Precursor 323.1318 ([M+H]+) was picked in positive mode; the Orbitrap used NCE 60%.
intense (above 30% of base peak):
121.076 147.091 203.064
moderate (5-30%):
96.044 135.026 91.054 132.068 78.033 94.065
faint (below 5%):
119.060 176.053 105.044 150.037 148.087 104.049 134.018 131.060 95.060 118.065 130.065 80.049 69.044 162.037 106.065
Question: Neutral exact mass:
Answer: 322.1252
Question: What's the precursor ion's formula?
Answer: C18H19N4S+
Question: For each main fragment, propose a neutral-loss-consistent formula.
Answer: 203.064 C11H11N2S+; 147.091 C9H11N2+; 132.068 C8H8N2+; 121.076 C7H9N2+; 78.033 C5H4N+
Question: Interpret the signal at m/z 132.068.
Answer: C8H8N2+
Question: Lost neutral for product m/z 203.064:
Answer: C7H8N2
Question: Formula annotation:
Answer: C18H18N4S
Question: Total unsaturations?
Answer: 12
Question: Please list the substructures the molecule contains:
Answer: aniline nitrogen; benzene ring; pyridine; piperazine; thiazole
Question: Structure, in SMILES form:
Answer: c1ccc(-c2csc(N3CCN(c4ccccn4)CC3)n2)cc1
